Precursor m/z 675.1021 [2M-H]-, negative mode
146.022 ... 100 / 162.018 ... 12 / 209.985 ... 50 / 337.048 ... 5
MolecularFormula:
C12H13F3N2O4S
Determine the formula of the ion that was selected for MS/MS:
C24H25F6N4O8S2-
Top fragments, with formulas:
146.022 C6H3F3N-
Which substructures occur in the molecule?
carboxylic acid; sulfonamide; pyridine; piperidine; trifluoromethyl
In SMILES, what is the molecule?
O=C(O)C1CCCCN1S(=O)(=O)c1cccnc1C(F)(F)F
Which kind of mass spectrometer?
Bruker timsTOF Pro 2
Which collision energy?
60 eV
Collision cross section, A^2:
231.9
